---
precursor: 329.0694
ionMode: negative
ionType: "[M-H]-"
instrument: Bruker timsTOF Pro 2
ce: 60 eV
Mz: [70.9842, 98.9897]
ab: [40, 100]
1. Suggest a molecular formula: C13H13F3N4OS
2. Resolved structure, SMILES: CN(CC(F)(F)F)C(=O)c1ccc(CSc2nnc[nH]2)cc1
